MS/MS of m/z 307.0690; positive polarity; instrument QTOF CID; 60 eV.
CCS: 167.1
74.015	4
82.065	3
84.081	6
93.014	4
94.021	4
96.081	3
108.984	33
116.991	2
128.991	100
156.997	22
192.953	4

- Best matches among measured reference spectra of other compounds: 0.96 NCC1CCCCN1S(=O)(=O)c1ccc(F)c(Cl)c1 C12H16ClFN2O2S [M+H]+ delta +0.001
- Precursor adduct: [M+H]+
- Candidate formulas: C14H20Cl2OS (+1.7 ppm), C12H16ClFN2O2S (+4.0 ppm), C8H15FO11 (+6.2 ppm), C9H11F5N2O4 (-7.1 ppm); 78 CHNOPSFCl formulas within 10 ppm
- Anyone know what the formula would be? C12H16ClFN2O2S
- Output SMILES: NCC1CCCCN1S(=O)(=O)c1cccc(Cl)c1F
- Identity: 1-[1-(3-chloro-2-fluorobenzenesulfonyl)piperidin-2-yl]methanamine
